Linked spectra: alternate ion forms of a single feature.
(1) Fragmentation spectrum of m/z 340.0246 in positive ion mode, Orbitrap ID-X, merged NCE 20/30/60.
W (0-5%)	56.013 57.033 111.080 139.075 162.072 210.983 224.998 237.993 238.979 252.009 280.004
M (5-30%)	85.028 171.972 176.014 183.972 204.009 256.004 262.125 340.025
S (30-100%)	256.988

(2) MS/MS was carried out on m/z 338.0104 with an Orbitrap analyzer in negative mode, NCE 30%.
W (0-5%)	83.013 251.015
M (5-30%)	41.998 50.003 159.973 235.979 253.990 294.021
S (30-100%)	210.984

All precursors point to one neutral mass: 339.0173 from 340.0246 as [M+H]+; 339.0177 from 338.0104 as [M-H]-.
formula	C14H11Cl2N3O3
fragments	from the [M+H]+ precursor, 256.004 C10H8Cl2N3O+, 237.993 C10H6Cl2N3+, 210.983 C9H5Cl2N2+, 85.028 C4H5O2+
smiles	O=C1CC(NC(=O)c2cn(-c3ccc(Cl)c(Cl)c3)cn2)CO1
